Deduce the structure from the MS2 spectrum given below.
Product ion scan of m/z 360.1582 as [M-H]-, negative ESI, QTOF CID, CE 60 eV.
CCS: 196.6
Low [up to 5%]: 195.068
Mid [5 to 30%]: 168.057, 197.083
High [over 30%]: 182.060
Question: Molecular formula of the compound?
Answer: C19H19N7O
Question: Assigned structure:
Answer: Cc1nccc(CCC(=O)Nc2n[nH]c3c2c(-c2ccccc2)nn3C)n1
Question: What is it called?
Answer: N-{6-methyl-4-phenyl-1H,6H-[1,2]diazolo[3,4-c]pyrazol-3-yl}-3-(2-methylpyrimidin-4-yl)propanamide
